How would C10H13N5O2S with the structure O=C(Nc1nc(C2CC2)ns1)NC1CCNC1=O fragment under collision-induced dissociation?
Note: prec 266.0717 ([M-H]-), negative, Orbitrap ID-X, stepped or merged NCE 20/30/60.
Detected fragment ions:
140.028 (999, C5H6N3S-), 41.014 (334, CHN2-), 266.070 (79), 125.035 (71, C5H5N2O2-), 41.998 (49, CNO-)
